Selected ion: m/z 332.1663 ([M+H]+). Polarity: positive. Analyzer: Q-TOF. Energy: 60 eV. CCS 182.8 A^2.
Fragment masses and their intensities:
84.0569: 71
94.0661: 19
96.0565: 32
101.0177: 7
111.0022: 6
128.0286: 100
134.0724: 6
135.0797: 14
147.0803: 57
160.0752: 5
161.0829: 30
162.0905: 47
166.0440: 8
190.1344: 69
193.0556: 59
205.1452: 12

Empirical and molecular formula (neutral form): C15H21N7S
Structure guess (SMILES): CCCCc1c(C)nc2nc(SCc3ncnn3C)nn2c1C
